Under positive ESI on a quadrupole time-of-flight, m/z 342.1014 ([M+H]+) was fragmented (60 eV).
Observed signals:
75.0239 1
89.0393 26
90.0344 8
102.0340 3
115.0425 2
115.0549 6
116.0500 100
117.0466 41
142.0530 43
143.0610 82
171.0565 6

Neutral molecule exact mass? 341.0931. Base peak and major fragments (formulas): 143.0610 C9H7N2+, 142.0530 C9H6N2+, 116.0500 C8H6N+, 90.0344 C6H4N+, 89.0393 C7H5+. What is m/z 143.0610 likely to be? C9H7N2+. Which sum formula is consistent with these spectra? C18H16ClN3O2. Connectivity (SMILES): COc1cc(Cl)c(C)cc1NC(=O)c1cccc(-n2cccn2)c1. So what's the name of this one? N-(4-chloro-2-methoxy-5-methylphenyl)-3-(1H-pyrazol-1-yl)benzamide.
